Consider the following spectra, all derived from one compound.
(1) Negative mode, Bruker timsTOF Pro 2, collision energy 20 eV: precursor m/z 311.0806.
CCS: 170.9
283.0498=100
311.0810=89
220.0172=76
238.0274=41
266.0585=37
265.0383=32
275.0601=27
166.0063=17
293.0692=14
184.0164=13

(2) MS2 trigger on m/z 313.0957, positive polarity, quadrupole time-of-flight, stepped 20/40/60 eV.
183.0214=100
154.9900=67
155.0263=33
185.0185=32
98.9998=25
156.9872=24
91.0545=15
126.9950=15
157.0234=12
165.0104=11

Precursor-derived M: 312.0879 from 311.0806 as [M-H]-; 312.0884 from 313.0957 as [M+H]+.
{"formula": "C14H17ClN2O4", "fragments": "from the [M+H]+ precursor, 183.0214 C9H8ClO2+; 155.0263 C8H8ClO+; 154.9900 C7H4ClO2+; 98.9998 C5H4Cl+; 91.0545 C7H7+", "name": "1-(4-chloro-2-ethoxybenzoyl)-3-hydroxypyrrolidine-3-carboxamide", "smiles": "CCOc1cc(Cl)ccc1C(=O)N1CCC(O)(C(N)=O)C1"}
